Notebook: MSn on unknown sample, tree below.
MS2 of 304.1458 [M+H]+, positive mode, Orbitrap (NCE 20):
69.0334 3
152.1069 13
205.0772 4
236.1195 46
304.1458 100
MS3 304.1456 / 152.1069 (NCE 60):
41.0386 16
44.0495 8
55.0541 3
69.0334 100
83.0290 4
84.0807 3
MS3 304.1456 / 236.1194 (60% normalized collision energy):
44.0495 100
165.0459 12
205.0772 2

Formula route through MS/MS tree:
C16H19FN3O2+, minus C7H5FN2O gives C9H14NO+
C16H19FN3O2+, minus C4H4O gives C12H15FN3O+
Based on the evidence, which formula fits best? C16H18FN3O2
Report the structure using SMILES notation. CN(CC1CN(c2nc3ccc(F)cc3o2)C1)C(=O)C1CC1
